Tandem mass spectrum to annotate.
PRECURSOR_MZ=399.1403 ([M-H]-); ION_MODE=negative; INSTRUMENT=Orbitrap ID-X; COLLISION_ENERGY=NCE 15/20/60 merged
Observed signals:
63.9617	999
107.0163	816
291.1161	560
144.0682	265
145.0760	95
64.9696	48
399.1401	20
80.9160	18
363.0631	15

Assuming [M-H]-, what neutral mass results? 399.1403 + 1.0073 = 400.1476 Da.
A 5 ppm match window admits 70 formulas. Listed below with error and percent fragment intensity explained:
C11H25FN8O3S2 +0.2 ppm, 95%
C18H25FN2O5S +1.9 ppm, 99%
C18H28N2O4S2 -3.7 ppm, 99%
Tie-break: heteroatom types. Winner C18H28N2O4S2 (-3.7 ppm, RDBE 6); runner-up C18H25FN2O5S needs more element kinds.
Proposed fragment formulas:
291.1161 C15H19N2O2S-, loss of C3H8O2S
145.0760 C9H9N2-, loss of C9H18O4S2
144.0682 C9H8N2-, loss of C9H19O4S2
107.0163 C3H7O2S-, loss of C15H20N2O2S
64.9696 HO2S-, loss of C18H26N2O2S
63.9617 O2S-, loss of C18H27N2O2S
Likely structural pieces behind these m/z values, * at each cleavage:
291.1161 *N1CCCc2cc(NS(=O)(=O)C3CCCCC3)ccc21
145.0760 *Nc1ccc2c(c1)CCCN2*
144.0682 *Nc1ccc2c(c1)CCCN2*
107.0163 *S(=O)(=O)CCC
So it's O=S(=O)(Nc1ccc2c(c1)CCCN2S(=O)(=O)CCC)C1CCCCC1, which fits C18H28N2O4S2.
